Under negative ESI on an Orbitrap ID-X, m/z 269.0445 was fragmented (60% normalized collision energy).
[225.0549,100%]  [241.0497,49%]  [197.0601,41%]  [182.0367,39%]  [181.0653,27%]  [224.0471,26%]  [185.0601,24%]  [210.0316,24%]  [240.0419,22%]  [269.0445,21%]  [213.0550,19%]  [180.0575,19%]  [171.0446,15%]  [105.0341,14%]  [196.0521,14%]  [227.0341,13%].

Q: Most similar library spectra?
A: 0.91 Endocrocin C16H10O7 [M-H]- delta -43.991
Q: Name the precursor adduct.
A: [M-H]-
Q: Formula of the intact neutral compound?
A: C15H10O5
Q: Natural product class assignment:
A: Polyketides > Polycyclic aromatic polyketides
Q: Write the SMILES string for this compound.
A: Cc1cc(O)c2c(c1)C(=O)c1cc(O)cc(O)c1C2=O
Q: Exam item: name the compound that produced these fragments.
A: emodin
Q: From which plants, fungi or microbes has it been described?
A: Senna alata, Cassia javanica, among others
